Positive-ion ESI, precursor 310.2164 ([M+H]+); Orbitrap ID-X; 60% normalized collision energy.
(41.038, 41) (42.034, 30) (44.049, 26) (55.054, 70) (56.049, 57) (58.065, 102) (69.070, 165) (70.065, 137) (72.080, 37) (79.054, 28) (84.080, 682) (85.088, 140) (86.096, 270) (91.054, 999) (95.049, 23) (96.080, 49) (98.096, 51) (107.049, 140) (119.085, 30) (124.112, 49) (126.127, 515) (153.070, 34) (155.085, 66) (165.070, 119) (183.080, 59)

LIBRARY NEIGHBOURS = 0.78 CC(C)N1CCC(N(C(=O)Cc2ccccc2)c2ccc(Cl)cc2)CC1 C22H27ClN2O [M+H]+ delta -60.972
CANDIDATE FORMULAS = C21H27NO (-0.5 ppm), C11H25F2N7O (+0.8 ppm), C13H29ClFN5 (-1.4 ppm), C13H31N3O3S (+1.7 ppm), C16H27F4N (+3.8 ppm); 7 CHNOPSFCl formulas within 5 ppm
FORMULA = C21H27NO
FRAGMENTS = 126.127 C8H16N+, 91.054 C7H7+, 84.080 C5H10N+
RDBE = 9
SMILES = CC(COc1ccccc1Cc1ccccc1)N1CCCCC1
NAME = Benproperine
